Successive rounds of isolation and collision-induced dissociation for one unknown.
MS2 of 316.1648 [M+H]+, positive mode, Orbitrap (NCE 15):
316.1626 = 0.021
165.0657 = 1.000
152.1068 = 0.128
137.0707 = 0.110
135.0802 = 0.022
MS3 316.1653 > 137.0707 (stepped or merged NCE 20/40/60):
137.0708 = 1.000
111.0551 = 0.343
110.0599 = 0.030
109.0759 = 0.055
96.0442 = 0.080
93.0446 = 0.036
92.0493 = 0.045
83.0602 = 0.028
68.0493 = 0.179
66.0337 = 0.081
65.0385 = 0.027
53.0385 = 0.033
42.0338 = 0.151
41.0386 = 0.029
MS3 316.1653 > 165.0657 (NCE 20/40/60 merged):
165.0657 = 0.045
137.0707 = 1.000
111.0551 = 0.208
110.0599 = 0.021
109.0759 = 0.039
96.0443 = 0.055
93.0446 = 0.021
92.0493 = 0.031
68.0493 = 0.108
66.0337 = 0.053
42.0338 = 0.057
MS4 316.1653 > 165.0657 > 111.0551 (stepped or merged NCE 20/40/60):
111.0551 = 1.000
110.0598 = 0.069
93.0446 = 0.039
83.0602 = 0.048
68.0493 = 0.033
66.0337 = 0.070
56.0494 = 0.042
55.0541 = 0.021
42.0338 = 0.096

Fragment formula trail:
C17H22N3O3+ -(C10H13NO2)-> C7H9N2O+
C17H22N3O3+ -(C9H13NO)-> C8H9N2O2+ -(C3H2O)-> C5H7N2O+
Formula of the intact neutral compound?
C17H21N3O3
Structure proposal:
COc1ccccc1CCNC(=O)C(C)n1nc(C)ccc1=O
